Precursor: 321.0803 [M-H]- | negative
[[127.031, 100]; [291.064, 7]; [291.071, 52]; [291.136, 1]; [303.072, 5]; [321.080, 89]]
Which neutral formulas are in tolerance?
C10H17F3O8 (+0.1 ppm), C16H16ClFN2O2 (-2.7 ppm), C10H21Cl2FN2O4 (+4.1 ppm); 73 CHNOPSFCl formulas within 10 ppm
Formula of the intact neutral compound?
C16H16ClFN2O2
Formula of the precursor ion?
C16H15ClFN2O2-
Key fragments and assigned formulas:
303.072 C16H13ClFN2O-; 291.071 C15H13ClFN2O-; 127.031 C5H4FN2O-
Which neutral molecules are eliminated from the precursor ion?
H2O (water) to 303.072, CH2O (formaldehyde) to 291.071
What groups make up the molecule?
amide; alcohol; benzene ring; pyrrolidine; aryl fluoride; aryl chloride
Assigned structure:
c1(Cl)ccc(C2CN(C(=O)c3cc(F)c[nH]3)CC2CO)cc1
Which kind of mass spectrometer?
Bruker timsTOF Pro 2
Energy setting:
20/40/60 eV combined
CCS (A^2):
193.8
